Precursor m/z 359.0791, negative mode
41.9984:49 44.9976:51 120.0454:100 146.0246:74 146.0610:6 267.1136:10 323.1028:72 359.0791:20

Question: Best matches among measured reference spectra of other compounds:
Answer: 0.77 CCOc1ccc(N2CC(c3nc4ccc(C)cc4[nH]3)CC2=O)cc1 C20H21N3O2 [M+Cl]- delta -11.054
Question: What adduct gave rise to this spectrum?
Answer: [M+Cl]-
Question: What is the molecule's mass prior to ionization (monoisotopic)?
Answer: 324.1110
Question: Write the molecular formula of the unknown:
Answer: C18H16N2O4
Question: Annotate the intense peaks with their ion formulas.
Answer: 323.1028 C18H15N2O4-, 146.0246 C8H4NO2-, 120.0454 C7H6NO-
Question: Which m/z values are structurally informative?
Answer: 41.9984 = cyanate
Question: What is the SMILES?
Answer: O=C1c2ccccc2C(O)N1CCN1C(=O)c2ccccc2C1O
Question: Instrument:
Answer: Orbitrap ID-X, MSn scans merged into one pseudo-MS2
Question: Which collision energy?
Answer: merged NCE 15/20/40/60
